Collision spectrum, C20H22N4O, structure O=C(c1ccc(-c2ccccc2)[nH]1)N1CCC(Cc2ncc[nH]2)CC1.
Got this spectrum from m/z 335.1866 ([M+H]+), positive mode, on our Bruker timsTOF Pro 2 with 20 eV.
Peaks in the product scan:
mzs = [149.1080,166.1345,170.0607,192.1138,335.1870];
intensities = [2,100,12,53,46];
Ion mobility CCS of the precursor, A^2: 185.6
